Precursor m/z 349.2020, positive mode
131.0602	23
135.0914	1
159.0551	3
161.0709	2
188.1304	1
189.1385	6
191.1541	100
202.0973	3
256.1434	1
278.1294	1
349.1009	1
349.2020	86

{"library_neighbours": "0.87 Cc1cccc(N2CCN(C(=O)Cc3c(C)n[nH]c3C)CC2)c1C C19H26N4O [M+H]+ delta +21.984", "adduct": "[M+H]+", "formula": "C21H24N4O", "smiles": "CCC1CN(c2ccccc2)CCN1C(=O)Cc1c[nH]c2ncccc12", "instrument": "Orbitrap ID-X", "collision_energy": "NCE 20"}
